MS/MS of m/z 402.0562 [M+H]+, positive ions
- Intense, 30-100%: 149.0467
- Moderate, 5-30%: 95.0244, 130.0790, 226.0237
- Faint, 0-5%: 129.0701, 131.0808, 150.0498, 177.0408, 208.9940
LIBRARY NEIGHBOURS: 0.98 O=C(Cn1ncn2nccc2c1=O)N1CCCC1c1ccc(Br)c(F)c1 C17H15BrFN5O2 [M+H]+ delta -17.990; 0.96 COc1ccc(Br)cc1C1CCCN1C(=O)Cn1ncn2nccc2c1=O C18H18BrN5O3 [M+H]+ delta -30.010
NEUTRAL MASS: 401.0487
FORMULA: C17H16BrN5O2
SMILES: O=C(Cn1ncn2nccc2c1=O)N1CCCC1c1ccccc1Br
INSTRUMENT: Bruker timsTOF Pro 2
COLLISION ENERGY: 40 eV
CCS: 178.4
